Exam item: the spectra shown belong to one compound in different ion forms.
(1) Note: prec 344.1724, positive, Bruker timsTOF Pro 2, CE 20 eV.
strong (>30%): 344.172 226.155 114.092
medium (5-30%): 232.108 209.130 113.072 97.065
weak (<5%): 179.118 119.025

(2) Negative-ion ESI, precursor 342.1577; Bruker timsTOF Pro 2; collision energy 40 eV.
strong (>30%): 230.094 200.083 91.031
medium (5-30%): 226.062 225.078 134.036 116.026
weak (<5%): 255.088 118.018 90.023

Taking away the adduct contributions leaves 343.1651 from 344.1724 as [M+H]+; 343.1650 from 342.1577 as [M-H]-.
{"formula": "C17H21N5O3", "fragments": "from the [M+H]+ precursor, 232.108 C12H14N3O2+, 226.155 C11H20N3O2+, 114.092 C6H12NO+, 113.072 C5H9N2O+, 97.065 C6H9O+", "smiles": "CC(C)c1noc(C(NC(=O)c2cc(C#N)c[nH]2)C2CCOCC2)n1"}
